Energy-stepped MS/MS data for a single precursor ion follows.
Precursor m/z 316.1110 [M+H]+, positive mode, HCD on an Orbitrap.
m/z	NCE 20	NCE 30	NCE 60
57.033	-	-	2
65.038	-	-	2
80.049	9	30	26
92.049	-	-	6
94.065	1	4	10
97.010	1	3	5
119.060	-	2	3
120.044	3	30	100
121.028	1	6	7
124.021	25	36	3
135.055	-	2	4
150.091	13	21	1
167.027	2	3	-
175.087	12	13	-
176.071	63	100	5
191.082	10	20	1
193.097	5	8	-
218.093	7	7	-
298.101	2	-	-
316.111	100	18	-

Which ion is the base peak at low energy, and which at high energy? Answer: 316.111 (C16H18N3O2S+) and 120.044 (C7H6NO+), respectively.
Identify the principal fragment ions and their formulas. 191.082 C10H11N2O2+; 176.071 C10H10NO2+; 175.087 C10H11N2O+; 150.091 C9H12NO+; 124.021 C6H6NS+; 120.044 C7H6NO+; 94.065 C6H8N+
Deduce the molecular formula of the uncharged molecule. C16H17N3O2S
2D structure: CCC(=O)Nc1ccc(C(=O)NN=Cc2sccc2C)cc1
